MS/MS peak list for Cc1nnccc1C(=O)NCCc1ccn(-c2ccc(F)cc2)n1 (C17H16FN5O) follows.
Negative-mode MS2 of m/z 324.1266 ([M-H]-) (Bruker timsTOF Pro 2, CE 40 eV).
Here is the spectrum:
mz:93.0460 ab:100.0 C5H5N2-
mz:114.0352 ab:4.7
mz:134.0412 ab:45.3
mz:210.0669 ab:4.8 C12H8N3O-
mz:230.0742 ab:2.4 C12H9FN3O-
